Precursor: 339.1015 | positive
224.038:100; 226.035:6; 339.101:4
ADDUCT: [M+H]+
FORMULA: C15H18N2O5S
SMILES: C1CCC(C(=O)O)N1C(=O)c1ccc(N2CCCS2(=O)=O)cc1
INSTRUMENT: Bruker timsTOF Pro 2
COLLISION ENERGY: 20 eV
CCS: 180.5
